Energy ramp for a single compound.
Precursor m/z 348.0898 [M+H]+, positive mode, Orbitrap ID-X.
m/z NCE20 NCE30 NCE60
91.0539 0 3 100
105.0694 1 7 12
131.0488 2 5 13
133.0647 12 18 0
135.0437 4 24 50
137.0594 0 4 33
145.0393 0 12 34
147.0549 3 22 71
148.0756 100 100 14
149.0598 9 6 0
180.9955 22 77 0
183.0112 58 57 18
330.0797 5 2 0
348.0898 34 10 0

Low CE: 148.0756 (C9H10NO+) most intense. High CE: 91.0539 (C7H7+) most intense.
{"fragments": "183.0112 C8H7O3S+; 180.9955 C8H5O3S+; 148.0756 C9H10NO+; 137.0594 C8H9O2+; 135.0437 C8H7O2+; 133.0647 C9H9O+; 131.0488 C9H7O+; 105.0694 C8H9+", "formula": "C17H17NO5S", "smiles": "O=C(O)c1cccc(CCNS(=O)(=O)c2ccc3c(c2)CCO3)c1"}
